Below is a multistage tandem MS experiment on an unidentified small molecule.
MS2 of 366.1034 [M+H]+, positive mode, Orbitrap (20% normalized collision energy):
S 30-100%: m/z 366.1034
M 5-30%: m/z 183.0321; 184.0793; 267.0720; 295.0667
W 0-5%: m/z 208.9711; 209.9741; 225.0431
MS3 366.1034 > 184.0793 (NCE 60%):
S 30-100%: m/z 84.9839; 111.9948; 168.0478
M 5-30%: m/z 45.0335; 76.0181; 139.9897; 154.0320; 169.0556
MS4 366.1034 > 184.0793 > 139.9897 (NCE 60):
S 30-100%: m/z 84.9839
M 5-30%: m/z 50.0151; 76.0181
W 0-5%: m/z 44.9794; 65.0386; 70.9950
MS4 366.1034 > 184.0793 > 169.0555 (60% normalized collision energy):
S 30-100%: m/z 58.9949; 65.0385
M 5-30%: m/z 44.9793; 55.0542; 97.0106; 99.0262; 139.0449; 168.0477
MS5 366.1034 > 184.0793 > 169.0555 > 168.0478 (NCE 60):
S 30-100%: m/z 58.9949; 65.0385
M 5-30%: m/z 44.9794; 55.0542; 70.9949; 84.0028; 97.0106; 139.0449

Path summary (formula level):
C17H21ClN3O2S+ -(C8H7ClN2O)-> C9H14NOS+ -(CH3)-> C8H11NOS+ -(H)-> C8H10NOS+
Determine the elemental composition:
C17H20ClN3O2S
SMILES:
CC(C)(C)c1csc(C2CN(C(=O)c3ccncc3Cl)CCO2)n1
